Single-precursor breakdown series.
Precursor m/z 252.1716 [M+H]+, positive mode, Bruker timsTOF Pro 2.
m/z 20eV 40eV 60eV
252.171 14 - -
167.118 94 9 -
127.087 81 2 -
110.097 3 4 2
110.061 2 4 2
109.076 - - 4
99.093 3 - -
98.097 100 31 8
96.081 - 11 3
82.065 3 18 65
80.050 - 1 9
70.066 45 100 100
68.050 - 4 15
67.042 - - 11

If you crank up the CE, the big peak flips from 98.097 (C6H12N+) to 70.066 (C4H8N+).
Q: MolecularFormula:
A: C13H21N3O2
Q: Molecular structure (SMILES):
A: O=C(CN(CC(=O)NC1CC1)C1CC1)NC1CC1
Q: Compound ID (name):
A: N-cyclopropyl-2-{cyclopropyl[(cyclopropylcarbamoyl)methyl]amino}acetamide
